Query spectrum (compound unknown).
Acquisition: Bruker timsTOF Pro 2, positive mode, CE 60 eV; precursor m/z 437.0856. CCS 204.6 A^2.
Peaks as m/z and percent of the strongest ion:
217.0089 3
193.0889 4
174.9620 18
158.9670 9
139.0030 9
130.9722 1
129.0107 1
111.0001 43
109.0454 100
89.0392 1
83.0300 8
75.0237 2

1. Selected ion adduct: [M+H]+
2. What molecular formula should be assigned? C19H18ClFN4O3S
3. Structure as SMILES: O=C(CCCS(=O)(=O)c1ccc(Cl)cc1)Nc1ncn(Cc2cccc(F)c2)n1
